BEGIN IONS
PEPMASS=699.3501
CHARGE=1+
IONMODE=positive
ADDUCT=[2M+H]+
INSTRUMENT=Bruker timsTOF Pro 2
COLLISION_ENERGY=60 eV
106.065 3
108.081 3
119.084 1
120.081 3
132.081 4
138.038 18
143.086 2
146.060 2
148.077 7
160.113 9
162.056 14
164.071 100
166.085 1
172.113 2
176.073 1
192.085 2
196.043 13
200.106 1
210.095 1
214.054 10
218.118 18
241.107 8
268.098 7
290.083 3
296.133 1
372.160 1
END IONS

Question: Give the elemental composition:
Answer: C19H27NO3S
Question: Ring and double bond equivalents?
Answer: 7
Question: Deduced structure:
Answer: O=C(COCC1CC1)Nc1cccc(CS(=O)C2CCCCC2)c1
